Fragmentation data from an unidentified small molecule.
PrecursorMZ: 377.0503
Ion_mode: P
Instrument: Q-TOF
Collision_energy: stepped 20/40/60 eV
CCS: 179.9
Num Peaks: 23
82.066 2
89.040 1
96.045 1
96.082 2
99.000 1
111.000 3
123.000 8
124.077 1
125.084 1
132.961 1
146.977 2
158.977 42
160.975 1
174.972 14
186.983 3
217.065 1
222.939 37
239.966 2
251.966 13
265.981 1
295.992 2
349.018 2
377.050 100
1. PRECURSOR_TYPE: [M+H]+
2. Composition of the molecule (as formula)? C15H18Cl2N2O3S
3. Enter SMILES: Cc1ccc(Cl)c(S(=O)(=O)N2CC(NC(=O)C3CCC3)C2)c1Cl
